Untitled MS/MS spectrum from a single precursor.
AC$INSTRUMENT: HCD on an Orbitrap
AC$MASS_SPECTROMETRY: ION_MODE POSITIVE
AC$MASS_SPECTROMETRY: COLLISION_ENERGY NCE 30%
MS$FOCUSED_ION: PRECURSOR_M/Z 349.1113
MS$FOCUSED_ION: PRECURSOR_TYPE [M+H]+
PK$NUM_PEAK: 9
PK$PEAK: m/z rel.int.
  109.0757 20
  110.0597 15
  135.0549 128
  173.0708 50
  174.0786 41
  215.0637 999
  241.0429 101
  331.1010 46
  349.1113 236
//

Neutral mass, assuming [M+H]+: 349.1113 - 1.0073 = 348.1040 Da.
Considering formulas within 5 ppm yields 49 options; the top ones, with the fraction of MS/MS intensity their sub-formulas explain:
C9H14F2N10OS -0.2 ppm, 100%
C18H18ClFN2O2 -0.2 ppm, 100%
C11H12N10O4 -0.8 ppm, 100%
C19H16N4OS -1.3 ppm, 100%
C13H15F3N4O4 -1.5 ppm, 100%
Fragment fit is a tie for C19H16N4OS and C11H12N10O4. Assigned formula C19H16N4OS (-1.3 ppm, RDBE 14).
Observed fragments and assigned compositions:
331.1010 C19H15N4S+, loss of water (H2O)
241.0429 C13H9N2OS+, loss of C6H8N2
215.0637 C12H11N2S+, loss of C7H6N2O
135.0549 C7H7N2O+, loss of C12H10N2S
Observed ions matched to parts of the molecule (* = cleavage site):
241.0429 *C(=O)c1sc2nc(-c3ccccc3)cn2c1C
215.0637 *c1sc2nc(-c3ccccc3)cn2c1C
135.0549 *C(=O)Nc1cc(C)ccn1
The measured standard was SDCCGSBI-0133601.P001 (C19H16N4OS), SMILES Cc1ccnc(NC(=O)c2sc3nc(-c4ccccc4)cn3c2C)c1.
